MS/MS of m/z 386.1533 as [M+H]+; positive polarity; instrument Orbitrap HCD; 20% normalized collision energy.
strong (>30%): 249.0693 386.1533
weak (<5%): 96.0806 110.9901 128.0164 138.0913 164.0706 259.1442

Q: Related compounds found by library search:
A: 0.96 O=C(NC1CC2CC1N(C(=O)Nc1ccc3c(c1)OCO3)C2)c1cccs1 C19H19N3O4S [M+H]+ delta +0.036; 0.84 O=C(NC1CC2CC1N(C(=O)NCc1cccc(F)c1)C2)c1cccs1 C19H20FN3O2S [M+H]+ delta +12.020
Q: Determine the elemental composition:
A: C20H23N3O3S
Q: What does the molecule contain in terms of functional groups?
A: amide; methoxy; urea; benzene ring; piperidine; pyrrolidine; thiophene
Q: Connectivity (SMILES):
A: O=C(NC1CC2CC1N(C(=O)Nc1cc(C)ccc1OC)C2)c1cccs1
